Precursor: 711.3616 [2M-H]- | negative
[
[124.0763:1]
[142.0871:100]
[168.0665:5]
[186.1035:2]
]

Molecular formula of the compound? C19H24N4O3
Label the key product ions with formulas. 168.0665 C8H10NO3-; 142.0871 C7H12NO2-
Structure, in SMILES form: Cc1cc(NC(=O)NC2CCC(C(=O)O)CC2)n(Cc2ccccc2)n1
Instrument: Bruker timsTOF Pro 2
Energy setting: 60 eV
CCS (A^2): 274.3
